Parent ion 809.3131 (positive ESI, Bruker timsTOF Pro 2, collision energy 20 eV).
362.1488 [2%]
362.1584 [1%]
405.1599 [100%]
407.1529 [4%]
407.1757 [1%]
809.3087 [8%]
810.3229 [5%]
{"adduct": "[2M+H]+", "formula": "C19H24N4O4S"}
